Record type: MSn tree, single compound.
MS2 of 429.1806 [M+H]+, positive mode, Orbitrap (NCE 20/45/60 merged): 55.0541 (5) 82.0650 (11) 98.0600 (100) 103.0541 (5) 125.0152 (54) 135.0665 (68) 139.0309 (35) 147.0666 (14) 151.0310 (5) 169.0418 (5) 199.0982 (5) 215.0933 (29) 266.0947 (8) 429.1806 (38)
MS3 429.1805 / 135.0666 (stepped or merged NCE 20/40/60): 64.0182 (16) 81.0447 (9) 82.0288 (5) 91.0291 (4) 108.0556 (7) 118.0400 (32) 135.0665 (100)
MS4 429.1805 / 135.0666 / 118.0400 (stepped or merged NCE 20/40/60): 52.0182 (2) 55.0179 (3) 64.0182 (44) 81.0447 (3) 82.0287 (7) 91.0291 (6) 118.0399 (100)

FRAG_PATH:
C21H26ClN6O2+, minus C15H19ClN2O2 gives C6H7N4+, minus H3N gives C6H4N3+
FORMULA	C21H25ClN6O2
CLASS	Organic acids and derivatives > Carboxylic acids and derivatives > Amino acids, peptides, and analogues
NAME	capivasertib
SMILES	NC1(C(=O)NC(CCO)c2ccc(Cl)cc2)CCN(c2ncnc3[nH]ccc23)CC1
